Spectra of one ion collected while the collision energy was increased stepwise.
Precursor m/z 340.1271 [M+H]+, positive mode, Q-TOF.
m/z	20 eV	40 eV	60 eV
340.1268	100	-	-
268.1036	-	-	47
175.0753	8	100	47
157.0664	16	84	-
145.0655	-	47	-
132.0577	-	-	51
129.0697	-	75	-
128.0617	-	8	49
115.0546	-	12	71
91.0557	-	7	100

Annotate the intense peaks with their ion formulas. 268.1036 C13H13F3N3+, 175.0753 C11H11O2+, 129.0697 C10H9+, 128.0617 C5H7FN3+, 115.0546 C9H7+. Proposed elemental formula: C16H16F3N3O2. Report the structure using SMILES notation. Cn1ncc(NC(=O)c2cccc(C3CCOC3)c2)c1C(F)(F)F.
